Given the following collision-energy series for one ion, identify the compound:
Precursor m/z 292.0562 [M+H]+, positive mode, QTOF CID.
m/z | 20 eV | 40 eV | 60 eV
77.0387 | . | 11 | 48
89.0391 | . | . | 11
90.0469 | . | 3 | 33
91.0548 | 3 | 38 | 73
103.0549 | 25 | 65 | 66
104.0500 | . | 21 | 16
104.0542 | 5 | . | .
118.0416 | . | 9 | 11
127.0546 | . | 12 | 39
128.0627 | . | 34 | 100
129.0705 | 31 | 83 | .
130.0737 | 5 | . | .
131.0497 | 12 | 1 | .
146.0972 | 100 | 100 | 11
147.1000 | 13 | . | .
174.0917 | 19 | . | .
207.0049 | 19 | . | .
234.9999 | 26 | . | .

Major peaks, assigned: 234.9999 C10H7N2OS2+; 207.0049 C9H7N2S2+; 174.0917 C11H12NO+; 146.0972 C10H12N+; 131.0497 C9H7O+; 104.0500 C7H6N+; 103.0549 C8H7+; 91.0548 C7H7+. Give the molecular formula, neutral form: C13H13N3OS2. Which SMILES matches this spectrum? O=C(NC1CC1)C(Sc1nncs1)c1ccccc1.
